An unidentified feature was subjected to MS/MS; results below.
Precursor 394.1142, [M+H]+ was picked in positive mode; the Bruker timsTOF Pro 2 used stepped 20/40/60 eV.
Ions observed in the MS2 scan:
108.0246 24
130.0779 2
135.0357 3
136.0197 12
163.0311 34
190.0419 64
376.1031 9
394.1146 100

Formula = C20H16FN5OS
Smiles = Cc1ccc(-c2nc(NC(=O)c3ccc(-n4cncn4)c(F)c3)sc2C)cc1
